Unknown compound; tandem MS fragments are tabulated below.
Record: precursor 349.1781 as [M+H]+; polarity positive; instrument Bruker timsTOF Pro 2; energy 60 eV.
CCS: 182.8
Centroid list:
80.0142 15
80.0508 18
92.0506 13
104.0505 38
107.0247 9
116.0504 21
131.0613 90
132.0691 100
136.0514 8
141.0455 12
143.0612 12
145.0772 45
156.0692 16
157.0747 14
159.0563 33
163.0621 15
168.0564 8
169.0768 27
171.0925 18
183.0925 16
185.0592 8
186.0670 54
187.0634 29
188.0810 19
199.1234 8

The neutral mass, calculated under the [M+H]+ assumption, is 349.1781 - 1.0073 = 348.1708 Da.
Taking C19H20N6O from the 52 candidates at 10 ppm (+2.8 ppm error, RDBE 13).
Product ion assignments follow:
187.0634 C9H7N4O+, loss of C10H14N2
186.0670 C10H8N3O+, loss of C9H13N3
171.0925 C11H11N2+, loss of C8H10N4O
169.0768 C11H9N2+, loss of C8H12N4O
145.0772 C9H9N2+, loss of C10H12N4O
132.0691 C8H8N2+, loss of C11H13N4O
131.0613 C8H7N2+, loss of C11H14N4O
116.0504 C8H6N+, loss of C11H15N5O
80.0508 C5H6N+, loss of C14H15N5O
Final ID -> Cc1noc2ncnc(N3CCC(Cc4nc5ccccc5[nH]4)CC3)c12 | C19H20N6O
